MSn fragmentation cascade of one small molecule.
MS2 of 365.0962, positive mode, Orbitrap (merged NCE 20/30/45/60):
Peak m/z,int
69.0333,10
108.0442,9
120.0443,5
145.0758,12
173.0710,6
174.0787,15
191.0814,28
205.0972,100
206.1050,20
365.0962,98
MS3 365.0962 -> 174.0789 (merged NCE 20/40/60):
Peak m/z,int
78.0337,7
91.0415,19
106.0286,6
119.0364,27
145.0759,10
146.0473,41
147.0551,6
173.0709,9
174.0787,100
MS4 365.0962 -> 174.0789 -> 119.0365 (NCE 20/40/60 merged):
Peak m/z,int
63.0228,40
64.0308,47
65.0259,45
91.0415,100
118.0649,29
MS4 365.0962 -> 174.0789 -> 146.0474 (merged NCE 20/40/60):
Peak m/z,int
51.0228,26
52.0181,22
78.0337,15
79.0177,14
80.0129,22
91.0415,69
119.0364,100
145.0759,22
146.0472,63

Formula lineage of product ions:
C17H18FN2O4S+ -(C7H8FO3S)-> C10H10N2O+ -(C3H5N)-> C7H5NO+
C17H18FN2O4S+ -(C7H8FO3S)-> C10H10N2O+ -(C2H4)-> C8H6N2O+
ADDUCT	[M+H]+
FORMULA	C17H17FN2O4S
SMILES	Fc1ccccc1S(=O)(=O)Nc1ccc(OC)c(N2CCCC2=O)c1
